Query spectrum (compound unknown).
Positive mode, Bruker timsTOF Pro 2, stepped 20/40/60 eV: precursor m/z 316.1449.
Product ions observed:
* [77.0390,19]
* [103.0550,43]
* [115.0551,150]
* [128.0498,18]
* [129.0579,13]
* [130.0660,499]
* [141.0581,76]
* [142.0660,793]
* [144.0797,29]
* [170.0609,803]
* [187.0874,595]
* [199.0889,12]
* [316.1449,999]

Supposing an [M+H]+ ion, M works out to 316.1449 - 1.0073 = 315.1376 Da.
Neutral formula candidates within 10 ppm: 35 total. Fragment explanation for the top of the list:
C20H17N3O +1.5 ppm, 99%
C17H18FN3O2 -2.2 ppm, 99%
C10H15F2N9O +2.7 ppm, 99%
Fragment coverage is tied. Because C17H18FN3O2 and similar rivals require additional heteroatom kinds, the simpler C20H17N3O is chosen (+1.5 ppm; RDBE 14).
Candidate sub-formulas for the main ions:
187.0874 C11H11N2O+, loss of C9H7N
170.0609 C11H8NO+, loss of C9H10N2
142.0660 C10H8N+, loss of C10H10N2O
130.0660 C9H8N+, loss of C11H10N2O
115.0551 C9H7+, loss of C11H11N3O
For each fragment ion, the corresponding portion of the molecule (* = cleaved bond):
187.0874 *NC(=O)c1c(C)ccc2cnccc12
170.0609 *C(=O)c1c(C)ccc2cnccc12
142.0660 *c1c(C)ccc2cnccc12
130.0660 *Cc1cc2ccccc2[nH]1
Result: N-[(1H-indol-2-yl)methyl]-6-methylisoquinoline-5-carboxamide | C20H17N3O | C(=O)(NCc1cc2ccccc2[nH]1)c1c(C)ccc2cnccc12
